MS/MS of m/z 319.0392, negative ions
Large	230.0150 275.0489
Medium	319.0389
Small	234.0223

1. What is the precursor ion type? [M-H]-
2. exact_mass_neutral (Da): 320.0467
3. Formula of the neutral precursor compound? C14H12N2O5S
4. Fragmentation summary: 275.0489 C13H11N2O3S-
5. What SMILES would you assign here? O=C(O)c1csc(CNC(=O)c2cccc3c2OCCO3)n1
6. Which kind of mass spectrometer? Bruker timsTOF Pro 2
7. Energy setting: 20 eV
8. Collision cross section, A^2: 182.4
